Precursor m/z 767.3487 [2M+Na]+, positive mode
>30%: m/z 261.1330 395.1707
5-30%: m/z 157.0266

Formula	C19H24N4O4
Rdbe	10
Smiles	Cc1ccc(C(=O)NCCC(=O)N2CCC(c3nc(C)no3)CC2)c(O)c1
Name	2-hydroxy-4-methyl-N-{3-[4-(3-methyl-1,2,4-oxadiazol-5-yl)piperidin-1-yl]-3-oxopropyl}benzamide
Instrument	Bruker timsTOF Pro 2
Collision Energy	60 eV
Ccs	262.6
